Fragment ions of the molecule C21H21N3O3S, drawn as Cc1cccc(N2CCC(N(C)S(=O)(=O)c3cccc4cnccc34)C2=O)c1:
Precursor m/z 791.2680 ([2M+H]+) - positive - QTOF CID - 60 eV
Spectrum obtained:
mz = 120.081,174.091,203.118,249.069,396.138
Rel. Int. = 6,5,9,9,100
assignment = C8H10N+,C11H12NO+,C12H15N2O+,C12H13N2O2S+,C21H22N3O3S+
CCS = 274.7
